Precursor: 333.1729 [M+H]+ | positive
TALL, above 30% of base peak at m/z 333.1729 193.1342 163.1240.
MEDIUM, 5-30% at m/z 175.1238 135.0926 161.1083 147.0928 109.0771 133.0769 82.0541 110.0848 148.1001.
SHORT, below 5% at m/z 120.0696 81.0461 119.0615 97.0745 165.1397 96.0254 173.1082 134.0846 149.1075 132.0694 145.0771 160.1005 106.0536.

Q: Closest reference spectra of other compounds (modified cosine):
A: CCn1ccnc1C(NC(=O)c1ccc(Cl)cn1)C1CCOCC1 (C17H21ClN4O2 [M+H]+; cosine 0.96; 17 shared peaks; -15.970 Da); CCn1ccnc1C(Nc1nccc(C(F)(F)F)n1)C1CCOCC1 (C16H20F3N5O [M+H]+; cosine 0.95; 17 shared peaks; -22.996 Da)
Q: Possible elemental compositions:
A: C17H21FN4O2 (+2.3 ppm), C14H25ClF4N2 (+4.2 ppm), C12H22ClFN8 (+4.9 ppm), C9H26ClFN8S (-5.3 ppm), C15H29N2O2PS (-9.4 ppm); 42 CHNOPSFCl formulas within 10 ppm
Q: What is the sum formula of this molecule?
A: C17H21FN4O2
Q: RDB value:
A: 9
Q: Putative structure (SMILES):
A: CCn1ccnc1C(NC(=O)c1ccc(F)cn1)C1CCOCC1
Q: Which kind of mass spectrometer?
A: Bruker timsTOF Pro 2
Q: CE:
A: stepped 20/40/60 eV
Q: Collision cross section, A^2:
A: 179.9
